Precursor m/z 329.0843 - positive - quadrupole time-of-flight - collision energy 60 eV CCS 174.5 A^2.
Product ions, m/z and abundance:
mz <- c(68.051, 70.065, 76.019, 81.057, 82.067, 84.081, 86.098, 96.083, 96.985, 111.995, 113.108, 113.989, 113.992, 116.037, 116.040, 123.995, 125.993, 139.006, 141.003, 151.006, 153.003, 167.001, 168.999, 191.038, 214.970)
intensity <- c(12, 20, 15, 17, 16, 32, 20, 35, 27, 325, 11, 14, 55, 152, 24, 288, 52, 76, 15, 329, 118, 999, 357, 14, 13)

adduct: [M+H]+
formula: C13H17ClN4O2S
groups: tertiary amine; sulfonamide; pyridine; aryl chloride
smiles: CN(C)CC1CN(S(=O)(=O)c2c[nH]c3ncc(Cl)cc23)C1
name: {[1-({5-chloro-1H-pyrrolo[2,3-b]pyridin-3-yl}sulfonyl)azetidin-3-yl]methyl}dimethylamine
